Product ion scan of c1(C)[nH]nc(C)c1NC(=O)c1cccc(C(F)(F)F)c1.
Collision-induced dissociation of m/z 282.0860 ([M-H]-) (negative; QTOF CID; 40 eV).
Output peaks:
136.0515:446[C6H6N3O-] 145.0270:999[C7H4F3-] 180.0257:132 200.0327:31
CCS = 162.5
